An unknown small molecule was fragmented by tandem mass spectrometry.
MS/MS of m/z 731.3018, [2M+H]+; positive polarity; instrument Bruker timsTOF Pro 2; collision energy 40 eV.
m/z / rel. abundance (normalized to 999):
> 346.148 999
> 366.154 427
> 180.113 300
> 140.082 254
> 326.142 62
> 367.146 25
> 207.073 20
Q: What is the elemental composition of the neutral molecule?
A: C17H18F3N5O
Q: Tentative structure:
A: N#Cc1ccc(C(F)(F)F)c(NCCCn2nc3n(c2=O)CCCC3)c1
